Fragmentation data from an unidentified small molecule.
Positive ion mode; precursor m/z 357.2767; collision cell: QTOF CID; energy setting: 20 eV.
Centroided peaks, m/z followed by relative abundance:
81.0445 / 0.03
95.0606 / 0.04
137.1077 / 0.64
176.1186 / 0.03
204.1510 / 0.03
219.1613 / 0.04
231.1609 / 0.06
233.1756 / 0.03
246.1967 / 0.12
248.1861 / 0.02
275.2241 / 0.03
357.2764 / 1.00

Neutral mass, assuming [M+H]+: 357.2767 - 1.0073 = 356.2694 Da.
10 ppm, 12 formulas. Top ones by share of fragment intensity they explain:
C20H32N6 +1.6 ppm, 100%
C19H37ClN4 -3.5 ppm, 69%
C19H36N2O4 +5.4 ppm, 77%
Scoring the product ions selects C20H32N6 (mass error +1.6 ppm, RDBE 8).
Product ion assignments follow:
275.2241 C16H27N4+, loss of C4H6N2
246.1967 C15H24N3+, loss of C5H9N3
231.1609 C13H19N4+, loss of C7H14N2
219.1613 C12H19N4+, loss of C8H14N2
137.1077 C8H13N2+, loss of C12H20N4
95.0606 C5H7N2+, loss of C15H26N4
Fragment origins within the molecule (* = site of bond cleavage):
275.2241 *CN(Cc1cnn(CC(C)C)c1)C1CC12CCNCC2
231.1609 *CN(Cc1nccn1C)C1CC12CCNCC2
219.1613 *N(Cc1nccn1C)C1CC12CCNCC2
137.1077 *Cc1cnn(CC(C)C)c1
Candidate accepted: CC(C)Cn1cc(CN(Cc2nccn2C)C2CC23CCNCC3)cn1, C20H32N6.
